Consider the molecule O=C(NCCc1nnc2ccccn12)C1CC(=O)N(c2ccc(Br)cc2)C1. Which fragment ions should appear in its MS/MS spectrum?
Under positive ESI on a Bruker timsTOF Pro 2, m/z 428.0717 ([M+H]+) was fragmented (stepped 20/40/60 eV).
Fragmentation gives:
- LARGE (30-100%): 146.0719 [C8H8N3+] 163.0985 [C8H11N4+] 428.0718 [C19H19BrN5O2+]
- MEDIUM (5-30%): 93.0448 [C5H5N2+] 134.0717 [C7H8N3+] 245.1040 [C12H13N4O2+]
- SMALL (0-5%): 183.9760 [C7H7BrN+] 217.1094 [C11H13N4O+]
